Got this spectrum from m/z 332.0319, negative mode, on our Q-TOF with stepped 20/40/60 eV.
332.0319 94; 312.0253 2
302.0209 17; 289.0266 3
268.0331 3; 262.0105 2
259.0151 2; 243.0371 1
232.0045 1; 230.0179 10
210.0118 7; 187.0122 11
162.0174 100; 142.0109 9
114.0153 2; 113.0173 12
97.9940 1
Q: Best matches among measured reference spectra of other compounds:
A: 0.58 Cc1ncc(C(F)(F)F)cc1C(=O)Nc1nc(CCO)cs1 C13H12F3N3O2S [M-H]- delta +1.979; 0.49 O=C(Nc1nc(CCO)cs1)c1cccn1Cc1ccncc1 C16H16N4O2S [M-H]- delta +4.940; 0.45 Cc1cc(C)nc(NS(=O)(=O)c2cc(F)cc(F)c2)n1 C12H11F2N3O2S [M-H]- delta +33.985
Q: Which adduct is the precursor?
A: [M-H]-
Q: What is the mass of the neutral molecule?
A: 333.0395
Q: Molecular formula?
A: C12H10F3N3O3S
Q: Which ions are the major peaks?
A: 302.0209 C11H7F3N3O2S-, 187.0122 C7H2F3N2O-, 162.0174 C6H3F3NO-, 142.0109 C6H2F2NO-
Q: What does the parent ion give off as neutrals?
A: CH2O (formaldehyde) to 302.0209
Q: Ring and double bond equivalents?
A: 8
Q: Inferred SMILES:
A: O=C(Nc1nc(CCO)cs1)c1c[nH]c(=O)c(C(F)(F)F)c1
